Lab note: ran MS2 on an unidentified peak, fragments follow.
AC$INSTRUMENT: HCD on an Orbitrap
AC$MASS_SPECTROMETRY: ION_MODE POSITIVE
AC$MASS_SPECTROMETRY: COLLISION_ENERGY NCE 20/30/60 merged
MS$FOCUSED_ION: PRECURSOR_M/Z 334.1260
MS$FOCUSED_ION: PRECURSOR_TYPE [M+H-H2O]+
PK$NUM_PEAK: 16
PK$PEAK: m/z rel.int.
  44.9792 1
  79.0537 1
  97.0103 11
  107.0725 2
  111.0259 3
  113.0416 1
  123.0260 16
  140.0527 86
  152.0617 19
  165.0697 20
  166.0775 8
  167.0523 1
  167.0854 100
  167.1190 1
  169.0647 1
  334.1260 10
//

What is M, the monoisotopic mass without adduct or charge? 351.1293
Peak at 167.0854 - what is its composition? C13H11+
Give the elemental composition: C21H21NO2S
RDB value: 12
Which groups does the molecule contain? amide, alcohol, benzene ring, thiophene
SMILES: Cc1ccsc1C(O)CNC(=O)C(c1ccccc1)c1ccccc1
